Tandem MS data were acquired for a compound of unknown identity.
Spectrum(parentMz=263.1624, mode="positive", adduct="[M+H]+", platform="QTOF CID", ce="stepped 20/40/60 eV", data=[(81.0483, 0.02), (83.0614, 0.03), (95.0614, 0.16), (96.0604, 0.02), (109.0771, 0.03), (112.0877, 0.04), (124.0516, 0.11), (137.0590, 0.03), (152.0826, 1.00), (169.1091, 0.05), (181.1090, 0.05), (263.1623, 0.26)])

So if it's [M+H]+, the molecule itself is 263.1624 - 1.0073 = 262.1551 Da.
12 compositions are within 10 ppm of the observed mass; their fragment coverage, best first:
C12H18N6O +3.5 ppm, 97%
C9H19FN6O2 -0.9 ppm, 22%
C10H23N4O2P -2.8 ppm, 22%
C12H18N6O explains the most fragment signal, so it is taken as the formula (+3.5 ppm, 7 rings plus double bonds).
Explaining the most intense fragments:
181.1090 C8H13N4O+, loss of C4H6N2
169.1091 C7H13N4O+, loss of C5H6N2
152.0826 C7H10N3O+, loss of C5H9N3
124.0516 C5H6N3O+, loss of C7H13N3
95.0614 C5H7N2+, loss of C7H12N4O
Structural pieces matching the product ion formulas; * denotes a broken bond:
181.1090 *CNC(=O)Nc1cn(C)nc1CC
169.1091 *NC(=O)Nc1cn(C)nc1CC
152.0826 *C(=O)Nc1cn(C)nc1CC
95.0614 *Cc1c[nH]nc1C
Solution: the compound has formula C12H18N6O and SMILES CCc1nn(C)cc1NC(=O)NCc1c[nH]nc1C.
